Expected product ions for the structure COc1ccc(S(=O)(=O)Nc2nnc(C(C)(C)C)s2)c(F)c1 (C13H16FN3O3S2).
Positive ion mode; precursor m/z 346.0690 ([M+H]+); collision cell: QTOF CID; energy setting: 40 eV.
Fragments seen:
77.0396  4 | 95.0298  11 | 97.0452  3 | 110.0170  10 | 113.0404  4 | 115.0206  3 | 125.0405  24 | 141.0353  100 | 157.0677  18 | 189.0023  36 | 220.0218  6 | 346.0697  4
Ion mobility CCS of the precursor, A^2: 175.1
